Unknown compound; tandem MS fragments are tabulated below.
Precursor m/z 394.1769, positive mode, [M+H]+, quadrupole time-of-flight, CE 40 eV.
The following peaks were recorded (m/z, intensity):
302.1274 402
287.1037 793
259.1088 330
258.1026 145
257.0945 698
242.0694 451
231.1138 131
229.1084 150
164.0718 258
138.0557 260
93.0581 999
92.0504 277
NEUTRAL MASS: 393.1689
PRECURSOR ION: C22H24N3O4+
FRAGMENTS: 287.1037 C15H15N2O4+, 259.1088 C14H15N2O3+, 93.0581 C6H7N+
FORMULA: C22H23N3O4
RDBE: 13
GROUPS: amide; methoxy; benzene ring; pyridine
SMILES: COc1ccc(NC(=O)c2noc3c2CCCCC3)cc1OCc1cccnc1
